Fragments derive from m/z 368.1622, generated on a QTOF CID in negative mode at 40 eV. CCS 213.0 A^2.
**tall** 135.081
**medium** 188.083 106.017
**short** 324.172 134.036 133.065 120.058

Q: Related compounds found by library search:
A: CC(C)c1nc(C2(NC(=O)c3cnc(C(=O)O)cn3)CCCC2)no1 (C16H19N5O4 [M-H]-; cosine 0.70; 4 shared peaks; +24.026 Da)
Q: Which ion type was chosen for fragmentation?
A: [M-H]-
Q: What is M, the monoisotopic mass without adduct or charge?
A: 369.1689
Q: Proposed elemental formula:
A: C20H23N3O4
Q: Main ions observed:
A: 188.083 C10H10N3O-; 135.081 C9H11O-; 106.017 C5H2N2O-
Q: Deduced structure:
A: CC(C)c1ccc(OC2CCN(C(=O)c3cnc(C(=O)O)cn3)CC2)cc1
